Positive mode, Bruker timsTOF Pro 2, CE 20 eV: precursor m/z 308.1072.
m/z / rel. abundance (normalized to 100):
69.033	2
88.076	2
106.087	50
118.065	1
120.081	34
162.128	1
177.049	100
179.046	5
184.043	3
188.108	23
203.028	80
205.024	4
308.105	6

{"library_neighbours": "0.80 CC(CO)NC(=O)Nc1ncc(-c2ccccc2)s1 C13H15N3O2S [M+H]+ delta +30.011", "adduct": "[M+H]+", "neutral_mass": "307.0991", "formula": "C14H17N3O3S", "groups": "alcohol, urea, benzene ring, thiazole", "smiles": "CC(CO)(CO)NC(=O)Nc1ncc(-c2ccccc2)s1", "name": "3-(1,3-dihydroxy-2-methylpropan-2-yl)-1-(5-phenyl-1,3-thiazol-2-yl)urea"}
